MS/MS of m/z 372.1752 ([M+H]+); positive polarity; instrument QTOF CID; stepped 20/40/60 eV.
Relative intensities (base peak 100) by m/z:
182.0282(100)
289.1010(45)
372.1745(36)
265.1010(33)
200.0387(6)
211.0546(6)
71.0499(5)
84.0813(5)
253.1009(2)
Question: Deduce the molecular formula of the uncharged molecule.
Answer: C20H25N3O2S
Question: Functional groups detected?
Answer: amide, aniline nitrogen, benzene ring, piperidine, thiazole
Question: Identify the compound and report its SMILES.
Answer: Cc1cccc(NC2CCN(C(=O)c3csc(C4CCCO4)n3)CC2)c1
